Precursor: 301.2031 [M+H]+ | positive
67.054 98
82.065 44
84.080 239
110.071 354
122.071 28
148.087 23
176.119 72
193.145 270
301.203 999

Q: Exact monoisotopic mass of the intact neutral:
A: 300.1950
Q: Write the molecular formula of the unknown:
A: C17H24N4O
Q: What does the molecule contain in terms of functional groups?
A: amide, piperidine
Q: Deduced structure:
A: Cc1ccc(NC2CCN(C(=O)CC3C=CCC3)CC2)nn1
Q: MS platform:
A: Bruker timsTOF Pro 2
Q: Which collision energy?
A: stepped 20/40/60 eV
Q: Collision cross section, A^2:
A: 173.7
